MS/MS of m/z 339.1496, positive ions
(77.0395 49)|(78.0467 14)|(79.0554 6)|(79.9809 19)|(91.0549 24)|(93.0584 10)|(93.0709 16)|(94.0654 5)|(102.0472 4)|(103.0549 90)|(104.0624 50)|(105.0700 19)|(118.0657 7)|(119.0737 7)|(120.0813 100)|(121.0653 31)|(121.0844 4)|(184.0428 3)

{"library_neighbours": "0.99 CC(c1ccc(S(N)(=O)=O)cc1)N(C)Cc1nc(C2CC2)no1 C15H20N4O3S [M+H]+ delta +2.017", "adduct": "[M+H]+", "candidate_formulas": "C23H18N2O (+1.2 ppm), C13H27N2O4PS (-1.7 ppm), C15H22N4O3S (+3.1 ppm), C17H20F2N2O3 (-5.5 ppm); 51 CHNOPSFCl formulas within 10 ppm", "formula": "C15H22N4O3S", "fragments": "105.0700 C8H9+; 104.0624 C8H8+; 103.0549 C8H7+; 91.0549 C7H7+; 77.0395 C6H5+", "rdbe": "7", "smiles": "CCCc1noc(CN(C)C(C)c2ccc(S(N)(=O)=O)cc2)n1", "name": "4-(1-{methyl[(3-propyl-1,2,4-oxadiazol-5-yl)methyl]amino}ethyl)benzene-1-sulfonamide", "instrument": "Bruker timsTOF Pro 2", "collision_energy": "60 eV"}
